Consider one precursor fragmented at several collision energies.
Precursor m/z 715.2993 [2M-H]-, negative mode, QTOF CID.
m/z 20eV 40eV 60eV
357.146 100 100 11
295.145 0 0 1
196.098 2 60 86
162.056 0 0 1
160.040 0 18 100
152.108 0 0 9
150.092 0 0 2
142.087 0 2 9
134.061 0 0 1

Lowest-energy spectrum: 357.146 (C19H21N2O5-) on top. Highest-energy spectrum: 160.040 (C9H6NO2-) on top.
Which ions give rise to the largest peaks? 357.146 C19H21N2O5-, 196.098 C10H14NO3-, 160.040 C9H6NO2-. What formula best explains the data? C19H22N2O5. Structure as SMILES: Cc1ccc2c(c1)C(=O)N(CCC(=O)NC1(C(=O)O)CCCCC1)C2=O.
